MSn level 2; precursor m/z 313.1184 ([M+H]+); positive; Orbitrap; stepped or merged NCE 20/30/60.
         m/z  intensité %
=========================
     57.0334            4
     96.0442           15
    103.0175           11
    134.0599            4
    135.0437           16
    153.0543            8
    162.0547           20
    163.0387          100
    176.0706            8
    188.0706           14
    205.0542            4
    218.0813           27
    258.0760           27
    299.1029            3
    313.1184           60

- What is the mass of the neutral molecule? 312.1110
- Precursor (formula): C17H17N2O4+
- Which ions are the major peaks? 218.0813 C12H12NO3+; 188.0706 C11H10NO2+; 176.0706 C10H10NO2+; 163.0387 C9H7O3+; 162.0547 C9H8NO2+; 135.0437 C8H7O2+; 103.0175 C7H3O+; 96.0442 C5H6NO+
- Annotation, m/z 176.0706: C10H10NO2+
- What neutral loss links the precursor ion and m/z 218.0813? C5H5NO
- Molecular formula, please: C17H16N2O4
- Degree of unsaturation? 11
- What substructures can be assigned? ester; amide; methoxy; benzene ring; pyridine
- Deduced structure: COC(=O)c1ccc(C(=O)N2CC(Oc3cccnc3)C2)cc1
